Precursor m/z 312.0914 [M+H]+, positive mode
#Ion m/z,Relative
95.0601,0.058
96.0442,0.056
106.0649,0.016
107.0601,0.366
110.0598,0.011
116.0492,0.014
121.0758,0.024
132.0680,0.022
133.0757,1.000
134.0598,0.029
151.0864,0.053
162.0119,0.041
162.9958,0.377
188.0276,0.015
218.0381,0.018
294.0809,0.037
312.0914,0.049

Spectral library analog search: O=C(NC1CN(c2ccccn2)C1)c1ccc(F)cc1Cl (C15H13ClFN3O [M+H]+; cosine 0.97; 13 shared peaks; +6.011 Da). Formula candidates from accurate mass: C9H12F3N5O4 (0.0 ppm), C15H13N5OS (+0.1 ppm), C7H14F5N5OS (+0.6 ppm), C10H8F3N9 (-4.3 ppm); 24 CHNOPSFCl formulas within 5 ppm. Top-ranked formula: C15H13N5OS. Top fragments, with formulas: 162.9958 C7H3N2OS+; 133.0757 C8H9N2+; 107.0601 C6H7N2+. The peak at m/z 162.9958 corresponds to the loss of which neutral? C8H11N3. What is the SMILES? s1nc2ccc(C(=O)NC3CN(c4ccccn4)C3)cc2n1. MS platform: Orbitrap ID-X. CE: 45% (normalized).
